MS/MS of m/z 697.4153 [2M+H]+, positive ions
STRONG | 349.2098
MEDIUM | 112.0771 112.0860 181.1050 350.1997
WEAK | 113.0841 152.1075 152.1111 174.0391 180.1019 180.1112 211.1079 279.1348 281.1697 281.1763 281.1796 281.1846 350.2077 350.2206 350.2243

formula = C17H27F3N2O2
precursor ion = C34H55F6N4O4+
smiles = CC(C)C(C)N(CC(F)(F)F)C(=O)C1CCN(C(=O)C2CC2)CC1
instrument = Bruker timsTOF Pro 2
collision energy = 20/40/60 eV combined
